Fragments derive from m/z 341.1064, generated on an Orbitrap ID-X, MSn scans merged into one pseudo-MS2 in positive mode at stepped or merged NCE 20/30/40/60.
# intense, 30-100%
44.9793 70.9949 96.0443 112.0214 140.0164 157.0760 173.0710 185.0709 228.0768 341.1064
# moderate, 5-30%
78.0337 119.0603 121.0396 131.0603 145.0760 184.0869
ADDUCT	[M+H]+
NEUTRAL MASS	340.0994
CANDIDATE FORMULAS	C17H16N4O2S (-0.8 ppm), C9H18ClFN8OS (-1.6 ppm), C13H22Cl2F4O (+2.2 ppm), C11H18ClF5N2O2 (+4.2 ppm), C18H17N2O3P (+4.2 ppm); 44 CHNOPSFCl formulas within 5 ppm
FORMULA	C17H16N4O2S
PRECURSOR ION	C17H17N4O2S+
FRAGMENTS	228.0768 C12H10N3O2+; 185.0709 C11H9N2O+; 184.0869 C11H10N3+; 173.0710 C10H9N2O+; 157.0760 C10H9N2+; 140.0164 C6H6NOS+; 131.0603 C8H7N2+; 112.0214 C5H6NS+
SMILES	Cc1nc(C)c(C(=O)N2CCc3nc4ccccn4c(=O)c3C2)s1
